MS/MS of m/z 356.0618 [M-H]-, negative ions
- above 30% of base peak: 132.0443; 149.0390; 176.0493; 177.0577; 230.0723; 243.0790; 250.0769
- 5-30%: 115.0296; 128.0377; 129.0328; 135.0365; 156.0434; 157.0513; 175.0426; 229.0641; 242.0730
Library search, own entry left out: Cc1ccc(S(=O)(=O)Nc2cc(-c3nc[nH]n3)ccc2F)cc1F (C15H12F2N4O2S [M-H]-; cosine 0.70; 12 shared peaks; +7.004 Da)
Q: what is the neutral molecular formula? C16H12FN5O2S
Exercise: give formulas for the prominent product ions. 177.0577 C8H6FN4-, 175.0426 C8H4FN4-, 157.0513 C8H5N4-
Molecular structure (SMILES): Cc1cccc(S(=O)(=O)Nc2cc(-c3nc[nH]n3)ccc2F)c1C#N
Instrument: Bruker timsTOF Pro 2
Which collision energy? 60 eV
Collision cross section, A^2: 183.7
